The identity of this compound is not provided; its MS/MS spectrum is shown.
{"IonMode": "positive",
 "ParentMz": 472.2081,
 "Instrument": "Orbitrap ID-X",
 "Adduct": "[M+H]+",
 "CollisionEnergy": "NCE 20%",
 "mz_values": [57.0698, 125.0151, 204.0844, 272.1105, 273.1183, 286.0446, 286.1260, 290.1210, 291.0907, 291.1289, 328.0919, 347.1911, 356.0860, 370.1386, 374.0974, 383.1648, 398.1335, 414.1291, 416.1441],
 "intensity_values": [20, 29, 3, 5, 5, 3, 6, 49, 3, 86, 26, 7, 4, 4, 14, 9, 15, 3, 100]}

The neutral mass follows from [M+H]+ as 472.2081 - 1.0073 = 471.2008 Da.
5 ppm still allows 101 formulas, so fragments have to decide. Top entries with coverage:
C20H34ClN7S2 +0.6 ppm, 61%
C25H28ClF2N5 +1.5 ppm, 79%
C21H33ClF3NO5 +1.9 ppm, 65%
C27H34ClNO2S +2.0 ppm, 98%
C18H30FN9OS2 +2.0 ppm, 58%
Formula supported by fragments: C27H34ClNO2S, +2.0 ppm, RDBE 11.
Interpreting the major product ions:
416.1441 C23H27ClNO2S+, loss of butene (C4H8)
328.0919 C19H19ClNS+, loss of C8H16O2
291.1289 C16H21NO2S+, loss of C11H14Cl
290.1210 C16H20NO2S+, loss of C11H15Cl
125.0151 C7H6Cl+, loss of C20H29NO2S; chlorobenzyl
Note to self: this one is CC(C)c1ccc2c(c1)c(SC(C)(C)C)c(CC(C)(C)C(=O)O)n2Cc1ccc(Cl)cc1, C27H34ClNO2S.
Which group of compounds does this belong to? Organoheterocyclic compounds > Indoles and derivatives > N-alkylindoles
